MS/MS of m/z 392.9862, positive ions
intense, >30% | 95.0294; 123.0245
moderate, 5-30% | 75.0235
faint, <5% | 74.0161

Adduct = [M+H]+
Formula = C14H9BrF4N2O2
Fragments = 123.0245 C7H4FO+, 95.0294 C6H4F+
Rdbe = 9
Groups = amide, benzene ring, pyridine, trifluoromethyl, aryl fluoride, aryl bromide
Smiles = O=C(Nc1cc(Br)cnc1OCC(F)(F)F)c1ccccc1F
Name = N-[5-bromo-2-(2,2,2-trifluoroethoxy)pyridin-3-yl]-2-fluorobenzamide
Instrument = Bruker timsTOF Pro 2
Collision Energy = 60 eV
Ccs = 173.1
